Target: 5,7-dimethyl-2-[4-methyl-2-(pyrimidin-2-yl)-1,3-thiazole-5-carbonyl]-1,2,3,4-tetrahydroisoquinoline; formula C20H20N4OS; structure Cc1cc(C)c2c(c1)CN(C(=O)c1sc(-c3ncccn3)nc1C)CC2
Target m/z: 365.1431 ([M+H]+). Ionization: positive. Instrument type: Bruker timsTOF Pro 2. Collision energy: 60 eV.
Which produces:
big peaks (above 30% of base peak): [204.0236 [C9H6N3OS+] 178.0444 [C8H8N3S+] 176.0286 [C8H6N3S+] 173.0843 170.0980 [C12H12N+] 155.0763 130.0752 123.0023 [C5H3N2S+] 106.0409]
mid-size peaks (5-30%): [160.1130 [C11H14N+] 145.1020 [C11H13+] 70.9961]
